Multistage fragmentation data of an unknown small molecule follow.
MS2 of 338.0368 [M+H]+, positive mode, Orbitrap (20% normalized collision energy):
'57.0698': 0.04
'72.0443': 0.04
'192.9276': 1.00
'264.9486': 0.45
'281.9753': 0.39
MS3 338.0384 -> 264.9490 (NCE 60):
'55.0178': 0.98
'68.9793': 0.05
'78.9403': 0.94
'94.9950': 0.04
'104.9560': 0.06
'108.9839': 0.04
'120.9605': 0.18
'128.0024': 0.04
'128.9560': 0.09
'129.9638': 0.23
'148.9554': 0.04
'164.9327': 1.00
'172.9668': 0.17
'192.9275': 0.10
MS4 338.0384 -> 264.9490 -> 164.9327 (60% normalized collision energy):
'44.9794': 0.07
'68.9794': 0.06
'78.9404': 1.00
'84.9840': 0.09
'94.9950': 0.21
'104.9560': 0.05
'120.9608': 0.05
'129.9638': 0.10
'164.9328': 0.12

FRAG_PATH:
C13H18Cl2NO3S+ -(C4H11N)-> C9H7Cl2O3S+ -(C4H4O3)-> C5H3Cl2S+
formula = C13H17Cl2NO3S
smiles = CC(C)(C)NC(=O)CCS(=O)(=O)c1cc(Cl)ccc1Cl
